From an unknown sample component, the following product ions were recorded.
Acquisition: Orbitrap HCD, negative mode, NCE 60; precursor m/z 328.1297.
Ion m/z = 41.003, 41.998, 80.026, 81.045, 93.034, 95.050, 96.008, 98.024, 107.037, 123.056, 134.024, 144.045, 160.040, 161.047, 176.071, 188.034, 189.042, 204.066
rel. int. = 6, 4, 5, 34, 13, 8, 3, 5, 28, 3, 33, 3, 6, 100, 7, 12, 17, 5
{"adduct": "[M-H]-", "formula": "C17H19N3O4", "smiles": "COc1ccc(NC(=O)CCC(=O)NN=Cc2ccc(C)o2)cc1"}
